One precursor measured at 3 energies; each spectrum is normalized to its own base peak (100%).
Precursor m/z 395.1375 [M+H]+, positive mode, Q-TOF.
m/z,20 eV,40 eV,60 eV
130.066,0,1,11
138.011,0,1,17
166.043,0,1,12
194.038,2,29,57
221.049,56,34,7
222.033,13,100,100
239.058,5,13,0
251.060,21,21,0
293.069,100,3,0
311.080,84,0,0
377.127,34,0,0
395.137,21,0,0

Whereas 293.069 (C14H14ClN2O3+) is the most intense fragment under gentle conditions, 222.033 (C11H9ClNO2+) prevails under harsh ones.
formula: C19H23ClN2O5
smiles: O=C(O)CCN(C(=O)C1CCN(c2ccc(Cl)cc2)C1=O)C1CCOCC1
